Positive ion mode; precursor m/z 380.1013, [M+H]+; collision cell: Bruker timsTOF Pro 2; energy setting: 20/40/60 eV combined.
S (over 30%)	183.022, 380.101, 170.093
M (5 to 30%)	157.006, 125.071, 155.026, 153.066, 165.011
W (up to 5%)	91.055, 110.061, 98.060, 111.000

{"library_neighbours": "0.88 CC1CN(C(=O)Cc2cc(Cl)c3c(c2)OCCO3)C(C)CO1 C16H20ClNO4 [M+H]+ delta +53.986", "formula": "C17H18ClN3O5", "rdbe": "10", "groups": "amide; imide; urea; benzene ring; piperidine; aryl chloride", "smiles": "O=C1NC(=O)C2(CCN(C(=O)Cc3cc(Cl)c4c(c3)OCCO4)CC2)N1"}
